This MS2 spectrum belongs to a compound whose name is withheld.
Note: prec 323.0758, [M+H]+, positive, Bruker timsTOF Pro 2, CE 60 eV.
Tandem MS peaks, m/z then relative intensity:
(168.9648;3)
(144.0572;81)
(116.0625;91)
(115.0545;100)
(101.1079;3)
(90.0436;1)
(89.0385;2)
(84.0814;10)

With [M+H]+ as the ion type, we get M = 323.0758 - 1.0073 = 322.0685.
The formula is C15H19BrN2O (+1.4 ppm, RDBE 7).
The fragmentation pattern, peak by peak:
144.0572 C10H8O+, loss of C5H12BrN2
116.0625 C9H8+, loss of C6H12BrN2O
115.0545 C9H7+, loss of C6H13BrN2O
84.0814 C5H10N+, loss of C10H10BrNO
Substructure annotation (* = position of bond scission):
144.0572 *C(=O)C1CC1c1cccc(*)c1
116.0625 *c1cccc(C2CC2*)c1
115.0545 *c1cccc(C2CC2*)c1
The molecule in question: 1-{1-[2-(3-bromophenyl)cyclopropanecarbonyl]pyrrolidin-3-yl}methanamine (C15H19BrN2O), SMILES NCC1CCN(C(=O)C2CC2c2cccc(Br)c2)C1.
